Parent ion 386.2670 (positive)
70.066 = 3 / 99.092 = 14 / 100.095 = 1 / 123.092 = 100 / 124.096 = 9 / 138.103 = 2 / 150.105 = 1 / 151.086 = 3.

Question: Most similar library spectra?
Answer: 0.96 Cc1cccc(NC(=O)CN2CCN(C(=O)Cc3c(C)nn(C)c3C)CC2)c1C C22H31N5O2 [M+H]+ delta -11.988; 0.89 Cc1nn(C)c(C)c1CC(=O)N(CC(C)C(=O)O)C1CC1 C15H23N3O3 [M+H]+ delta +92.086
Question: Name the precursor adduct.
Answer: [M+H]+
Question: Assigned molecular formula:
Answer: C20H31N7O
Question: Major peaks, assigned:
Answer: 151.086 C8H11N2O+, 123.092 C7H11N2+, 99.092 C5H11N2+
Question: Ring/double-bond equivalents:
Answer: 9
Question: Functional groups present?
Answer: amide, tertiary amine, piperazine, pyrazole
Question: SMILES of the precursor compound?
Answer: Cc1nn(C)c(C)c1CC(=O)N1CCN(Cc2nnc3n2CCCCC3)CC1
Question: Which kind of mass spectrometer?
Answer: Bruker timsTOF Pro 2
Question: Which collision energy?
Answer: 60 eV
Question: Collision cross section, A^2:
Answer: 185.2
